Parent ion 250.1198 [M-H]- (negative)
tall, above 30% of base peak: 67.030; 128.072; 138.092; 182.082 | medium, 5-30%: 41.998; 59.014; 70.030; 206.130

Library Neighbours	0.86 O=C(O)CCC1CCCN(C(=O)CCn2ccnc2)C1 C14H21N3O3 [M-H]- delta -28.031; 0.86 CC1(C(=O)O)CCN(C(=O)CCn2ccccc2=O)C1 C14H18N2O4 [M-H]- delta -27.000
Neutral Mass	251.1270
Formula	C12H17N3O3
Rdbe	6
Smiles	O=C(O)CC1CCCN1C(=O)CCn1cccn1
Instrument	Orbitrap ID-X, MSn scans merged into one pseudo-MS2
Collision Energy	NCE 20/30/40/60 merged
